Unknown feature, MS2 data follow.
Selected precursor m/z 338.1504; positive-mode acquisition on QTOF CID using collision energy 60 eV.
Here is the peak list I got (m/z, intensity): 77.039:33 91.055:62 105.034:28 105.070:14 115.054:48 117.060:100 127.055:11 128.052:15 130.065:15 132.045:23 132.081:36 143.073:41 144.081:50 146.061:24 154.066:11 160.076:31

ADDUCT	[M+H]+
FORMULA	C19H19N3O3
SMILES	Cc1nc2cc(NC(=O)c3ccccc3N3CCOCC3)ccc2o1
